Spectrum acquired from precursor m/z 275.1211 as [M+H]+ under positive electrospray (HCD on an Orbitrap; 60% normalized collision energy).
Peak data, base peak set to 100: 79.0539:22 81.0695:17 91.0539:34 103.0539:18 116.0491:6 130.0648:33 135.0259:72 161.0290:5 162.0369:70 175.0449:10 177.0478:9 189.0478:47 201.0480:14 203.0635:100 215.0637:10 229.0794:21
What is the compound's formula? C15H18N2OS. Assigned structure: OC1CCCN(c2ncc(-c3ccccc3)s2)CC1.
